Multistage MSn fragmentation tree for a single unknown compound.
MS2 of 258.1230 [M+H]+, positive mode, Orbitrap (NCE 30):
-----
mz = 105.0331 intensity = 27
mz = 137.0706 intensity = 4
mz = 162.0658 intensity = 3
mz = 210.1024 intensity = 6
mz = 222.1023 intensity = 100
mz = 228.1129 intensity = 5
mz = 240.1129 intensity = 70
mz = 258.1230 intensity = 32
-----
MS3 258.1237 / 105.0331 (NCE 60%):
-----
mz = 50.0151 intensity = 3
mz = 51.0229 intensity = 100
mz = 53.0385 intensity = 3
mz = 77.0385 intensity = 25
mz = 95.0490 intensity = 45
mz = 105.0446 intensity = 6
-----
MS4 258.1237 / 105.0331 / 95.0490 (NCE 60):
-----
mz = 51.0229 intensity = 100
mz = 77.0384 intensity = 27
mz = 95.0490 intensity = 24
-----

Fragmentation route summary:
C14H16N3O2+, minus C7H11N3O gives C7H5O+
{"formula": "C14H15N3O2", "smiles": "O=C(Nc1cc(C2CCCO2)n[nH]1)c1ccccc1"}
